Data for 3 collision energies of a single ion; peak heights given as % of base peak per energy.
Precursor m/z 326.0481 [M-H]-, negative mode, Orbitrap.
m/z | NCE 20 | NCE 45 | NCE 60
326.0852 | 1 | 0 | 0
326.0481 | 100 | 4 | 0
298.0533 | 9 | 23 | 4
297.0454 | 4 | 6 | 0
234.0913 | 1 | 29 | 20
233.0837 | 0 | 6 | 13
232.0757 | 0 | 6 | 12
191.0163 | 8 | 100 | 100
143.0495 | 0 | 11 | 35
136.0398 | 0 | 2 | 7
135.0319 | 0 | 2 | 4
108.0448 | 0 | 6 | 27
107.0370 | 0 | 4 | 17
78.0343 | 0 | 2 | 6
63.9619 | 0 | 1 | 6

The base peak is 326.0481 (C17H12NO4S-) when the collision energy is low and 191.0163 (C10H7O2S-) when it is high.
Annotate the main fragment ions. 298.0533 C16H12NO3S-, 191.0163 C10H7O2S-, 108.0448 C6H6NO-, 107.0370 C6H5NO-
Give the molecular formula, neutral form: C17H13NO4S
SMILES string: O=S(=O)(Nc1ccc2c(c1)OCO2)c1ccc2ccccc2c1
